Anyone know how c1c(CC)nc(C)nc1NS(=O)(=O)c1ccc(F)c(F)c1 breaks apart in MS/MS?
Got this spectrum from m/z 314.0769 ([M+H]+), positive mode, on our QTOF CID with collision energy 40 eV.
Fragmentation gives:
m/z: 69.057; Int: 0.13 / m/z: 81.045; Int: 0.17 / m/z: 95.061; Int: 0.65 [C5H7N2+] / m/z: 96.069; Int: 1.00 / m/z: 98.061; Int: 0.07 / m/z: 111.092; Int: 0.16 / m/z: 113.020; Int: 0.58 [C6H3F2+] / m/z: 136.088; Int: 0.15 / m/z: 137.095; Int: 0.99 / m/z: 139.088; Int: 0.19 / m/z: 141.026; Int: 0.15 / m/z: 176.983; Int: 0.21 [C6H3F2O2S+] / m/z: 200.049; Int: 0.10 [C7H10N3O2S+] / m/z: 314.077; Int: 0.21 [C13H14F2N3O2S+]
